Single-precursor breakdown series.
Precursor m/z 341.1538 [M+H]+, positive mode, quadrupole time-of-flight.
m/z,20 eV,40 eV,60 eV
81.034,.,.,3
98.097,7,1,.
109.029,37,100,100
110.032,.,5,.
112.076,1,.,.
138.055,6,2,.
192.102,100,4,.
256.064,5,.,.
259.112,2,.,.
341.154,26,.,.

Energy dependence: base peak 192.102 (C11H14NO2+) at low CE -> 109.029 (C6H5O2+) at high CE.
1. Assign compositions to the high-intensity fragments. 192.102 C11H14NO2+, 109.029 C6H5O2+
2. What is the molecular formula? C16H24N2O4S
3. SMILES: Cc1ccoc1C(=O)N1CCC(S(=O)(=O)N2CCCCC2)CC1
